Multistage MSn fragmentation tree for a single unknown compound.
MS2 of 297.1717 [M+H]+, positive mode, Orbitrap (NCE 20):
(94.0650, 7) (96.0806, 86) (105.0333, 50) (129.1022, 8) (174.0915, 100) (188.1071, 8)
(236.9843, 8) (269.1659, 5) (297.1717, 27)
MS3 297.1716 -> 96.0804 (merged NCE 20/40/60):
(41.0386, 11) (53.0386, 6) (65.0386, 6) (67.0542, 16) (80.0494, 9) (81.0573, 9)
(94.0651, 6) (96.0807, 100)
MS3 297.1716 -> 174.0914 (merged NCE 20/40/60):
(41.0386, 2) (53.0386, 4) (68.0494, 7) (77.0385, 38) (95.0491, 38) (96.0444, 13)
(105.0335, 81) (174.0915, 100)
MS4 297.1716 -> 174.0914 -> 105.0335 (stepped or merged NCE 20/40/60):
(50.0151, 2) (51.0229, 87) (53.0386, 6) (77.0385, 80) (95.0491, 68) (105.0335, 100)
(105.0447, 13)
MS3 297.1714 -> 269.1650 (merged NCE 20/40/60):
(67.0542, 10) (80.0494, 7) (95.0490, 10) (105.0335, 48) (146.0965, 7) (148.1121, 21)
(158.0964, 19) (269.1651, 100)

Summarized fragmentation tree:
C17H21N4O+ -(C11H11N3O)-> C6H10N+
C17H21N4O+ -(C6H9N3)-> C11H12NO+ -(C4H7N)-> C7H5O+
C17H21N4O+ -(N2)-> C17H21N2O+
1. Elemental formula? C17H20N4O
2. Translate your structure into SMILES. c1cccc(C(=O)N2CCC(Cn3cc(C4CC4)nn3)C2)c1
